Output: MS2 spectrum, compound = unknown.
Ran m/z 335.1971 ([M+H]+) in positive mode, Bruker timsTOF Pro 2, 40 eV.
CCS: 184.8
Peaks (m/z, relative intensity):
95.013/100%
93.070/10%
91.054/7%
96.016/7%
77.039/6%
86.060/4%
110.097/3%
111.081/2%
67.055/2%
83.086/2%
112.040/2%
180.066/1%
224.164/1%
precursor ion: C18H27N2O4+
formula: C18H26N2O4
smiles: O=C(CCCNC(=O)c1ccco1)NC1CC(OCC)C12CCC2
